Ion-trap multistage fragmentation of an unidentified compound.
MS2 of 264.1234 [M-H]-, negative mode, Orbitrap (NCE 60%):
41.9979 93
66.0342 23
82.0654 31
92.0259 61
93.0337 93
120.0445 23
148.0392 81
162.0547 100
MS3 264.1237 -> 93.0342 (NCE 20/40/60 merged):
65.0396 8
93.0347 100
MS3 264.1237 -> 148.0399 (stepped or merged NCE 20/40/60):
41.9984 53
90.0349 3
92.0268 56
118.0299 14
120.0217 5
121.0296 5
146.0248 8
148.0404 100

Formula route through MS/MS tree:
C14H18NO4- -(C8H13NO3)-> C6H5O-
C14H18NO4- -(C6H12O2)-> C8H6NO2-
{"formula": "C14H19NO4", "smiles": "CC(C)CC(NC(=O)c1ccc(OC)cc1)C(=O)O"}
